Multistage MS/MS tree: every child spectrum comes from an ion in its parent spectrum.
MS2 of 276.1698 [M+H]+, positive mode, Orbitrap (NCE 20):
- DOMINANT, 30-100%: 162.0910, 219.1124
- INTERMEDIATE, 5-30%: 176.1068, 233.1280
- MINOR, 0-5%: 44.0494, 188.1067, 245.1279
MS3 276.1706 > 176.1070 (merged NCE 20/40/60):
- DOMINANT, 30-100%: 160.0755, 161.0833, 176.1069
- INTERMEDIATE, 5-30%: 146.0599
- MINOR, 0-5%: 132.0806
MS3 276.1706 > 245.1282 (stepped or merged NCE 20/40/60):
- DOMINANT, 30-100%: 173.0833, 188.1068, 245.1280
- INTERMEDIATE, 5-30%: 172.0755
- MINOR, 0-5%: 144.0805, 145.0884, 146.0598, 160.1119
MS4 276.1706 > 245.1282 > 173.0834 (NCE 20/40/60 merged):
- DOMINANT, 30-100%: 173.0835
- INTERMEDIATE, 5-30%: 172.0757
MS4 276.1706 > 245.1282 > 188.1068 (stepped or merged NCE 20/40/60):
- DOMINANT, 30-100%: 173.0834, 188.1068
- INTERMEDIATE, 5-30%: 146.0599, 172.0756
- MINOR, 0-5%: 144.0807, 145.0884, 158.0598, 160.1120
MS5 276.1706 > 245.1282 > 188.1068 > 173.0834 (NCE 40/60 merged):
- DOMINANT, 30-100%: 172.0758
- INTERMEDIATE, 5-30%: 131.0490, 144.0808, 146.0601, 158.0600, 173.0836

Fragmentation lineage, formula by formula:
C15H22N3O2+ -(C4H8N2O)-> C11H14NO+
C15H22N3O2+ -(CH5N)-> C14H17N2O2+ -(C3H6NO)-> C11H11NO+
C15H22N3O2+ -(CH5N)-> C14H17N2O2+ -(C2H3NO)-> C12H14NO+ -(CH3)-> C11H11NO+
Which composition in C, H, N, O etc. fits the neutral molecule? C15H21N3O2. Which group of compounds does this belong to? Organoheterocyclic compounds > Indoles and derivatives > Pyrroloindoles. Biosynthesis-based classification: Alkaloids > Tryptophan alkaloids > Pyrroloindole alkaloids. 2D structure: C1CC2(C)c3cc(OC(=O)NC)ccc3N(C)C2N1C. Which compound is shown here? physostigmine.
